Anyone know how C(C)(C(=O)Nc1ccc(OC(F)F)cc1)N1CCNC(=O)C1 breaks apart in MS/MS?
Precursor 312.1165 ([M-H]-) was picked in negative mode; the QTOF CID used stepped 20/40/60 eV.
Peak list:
84.0470/2; 90.0359/3; 107.0381/11; 108.0461/100; 118.0298/93
153.0673/6; 262.1201/55; 312.1168/44
Ion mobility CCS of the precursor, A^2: 168.3
